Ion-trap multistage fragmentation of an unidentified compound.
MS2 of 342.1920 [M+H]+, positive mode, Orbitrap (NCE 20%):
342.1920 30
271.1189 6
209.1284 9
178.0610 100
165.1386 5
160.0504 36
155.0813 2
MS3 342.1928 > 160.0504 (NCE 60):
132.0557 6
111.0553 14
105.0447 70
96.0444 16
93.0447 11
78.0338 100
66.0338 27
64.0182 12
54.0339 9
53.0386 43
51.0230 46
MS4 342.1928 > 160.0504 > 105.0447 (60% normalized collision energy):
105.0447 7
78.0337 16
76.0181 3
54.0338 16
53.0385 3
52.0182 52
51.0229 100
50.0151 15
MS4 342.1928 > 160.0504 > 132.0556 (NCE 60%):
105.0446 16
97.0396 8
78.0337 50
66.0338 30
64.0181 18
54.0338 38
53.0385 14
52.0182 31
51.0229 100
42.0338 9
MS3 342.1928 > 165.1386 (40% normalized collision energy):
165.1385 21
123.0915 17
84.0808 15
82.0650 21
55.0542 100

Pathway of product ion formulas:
C18H24N5O2+ -(C10H18N2O)-> C8H6N3O+ -(C2HNO)-> C6H5N2+
C18H24N5O2+ -(C10H18N2O)-> C8H6N3O+ -(CO)-> C7H6N3+
C18H24N5O2+ -(C8H7N3O2)-> C10H17N2+
{"formula": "C18H23N5O2", "smiles": "Cc1ccn2ncc(C(=O)N3CCCC(C(=O)NCC4CC4)C3)c2n1"}
